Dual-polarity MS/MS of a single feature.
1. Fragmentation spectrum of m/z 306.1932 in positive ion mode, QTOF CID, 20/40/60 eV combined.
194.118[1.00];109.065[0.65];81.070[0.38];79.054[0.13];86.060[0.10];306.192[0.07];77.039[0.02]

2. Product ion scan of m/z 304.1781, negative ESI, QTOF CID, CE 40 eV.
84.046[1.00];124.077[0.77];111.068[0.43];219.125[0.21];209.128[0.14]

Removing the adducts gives 305.1859 from 306.1932 as [M+H]+, 305.1854 from 304.1781 as [M-H]-.
1. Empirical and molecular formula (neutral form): C15H23N5O2
2. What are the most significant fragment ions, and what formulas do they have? from the [M-H]- precursor, 219.125 C11H15N4O-; 209.128 C11H17N2O2-; 124.077 C7H10NO-; 111.068 C4H7N4-; 84.046 C4H6NO-
3. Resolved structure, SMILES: Cc1n[nH]c(CNC(=O)C2CCCCC2N2CCCC2=O)n1
